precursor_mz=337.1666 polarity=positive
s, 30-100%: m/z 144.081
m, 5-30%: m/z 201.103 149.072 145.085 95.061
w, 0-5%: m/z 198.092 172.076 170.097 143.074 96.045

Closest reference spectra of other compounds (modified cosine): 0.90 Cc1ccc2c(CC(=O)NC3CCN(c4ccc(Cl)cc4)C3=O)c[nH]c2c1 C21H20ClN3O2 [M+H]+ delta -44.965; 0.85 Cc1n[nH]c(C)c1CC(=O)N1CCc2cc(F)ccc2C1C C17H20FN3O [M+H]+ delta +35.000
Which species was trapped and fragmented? [M+H]+
Monoisotopic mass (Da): 336.1586
Formulas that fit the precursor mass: C12H20N10S (0.0 ppm), C13H25ClF4N2O (+0.5 ppm), C19H20N4O2 (+2.1 ppm), C13H22F2N4O4 (-4.7 ppm), C13H24F4O5 (+9.9 ppm); 44 CHNOPSFCl formulas within 10 ppm
Which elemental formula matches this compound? C19H20N4O2
Structure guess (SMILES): c12ccccc1n(CC(=O)NCCC(=O)Nc1cccnc1)cc2C
Instrument: Bruker timsTOF Pro 2
Energy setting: 40 eV
Collision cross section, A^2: 170.5
